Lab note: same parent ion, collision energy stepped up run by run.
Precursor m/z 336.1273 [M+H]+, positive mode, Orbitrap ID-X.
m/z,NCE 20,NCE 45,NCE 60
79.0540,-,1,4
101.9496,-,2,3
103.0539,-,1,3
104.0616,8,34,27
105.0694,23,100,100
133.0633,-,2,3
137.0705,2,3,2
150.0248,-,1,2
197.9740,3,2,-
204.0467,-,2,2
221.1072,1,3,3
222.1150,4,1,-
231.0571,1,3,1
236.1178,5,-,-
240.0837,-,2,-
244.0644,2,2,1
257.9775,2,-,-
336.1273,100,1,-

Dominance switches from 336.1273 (C18H18N5S+) to 105.0694 (C8H9+) across the collision energy range.
Formula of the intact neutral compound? C18H17N5S. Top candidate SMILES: Cc1ccccc1CNc1ccc(-c2nn3c(C)nnc3s2)cc1.
